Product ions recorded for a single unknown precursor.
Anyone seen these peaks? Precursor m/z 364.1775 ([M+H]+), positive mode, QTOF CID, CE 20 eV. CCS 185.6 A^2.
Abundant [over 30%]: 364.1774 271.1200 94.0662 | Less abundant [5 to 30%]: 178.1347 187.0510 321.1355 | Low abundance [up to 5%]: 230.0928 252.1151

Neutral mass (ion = [M+H]+): 364.1775 - 1.0073 = 363.1702 Da.
Accurate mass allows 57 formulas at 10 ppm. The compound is C20H21N5O2 (+1.9 ppm, 13 rings plus double bonds).
The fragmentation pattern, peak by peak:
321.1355 C18H17N4O2+, loss of C2H5N
271.1200 C14H15N4O2+, loss of C6H7N
230.0928 C12H12N3O2+, loss of C8H10N2
187.0510 C10H7N2O2+, loss of C10H15N3
178.1347 C10H16N3+, loss of C10H6N2O2
94.0662 C6H8N+, loss of C14H14N4O2
Explained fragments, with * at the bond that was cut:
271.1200 *N1CCN(C(=O)c2nn(-c3ccccc3)cc2O)CC1
187.0510 *C(=O)c1nn(-c2ccccc2)cc1O
178.1347 *N1CCN(Cc2cccnc2)CC1
94.0662 *Cc1cccnc1
Solution: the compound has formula C20H21N5O2 and SMILES O=C(c1nn(-c2ccccc2)cc1O)N1CCN(Cc2cccnc2)CC1.
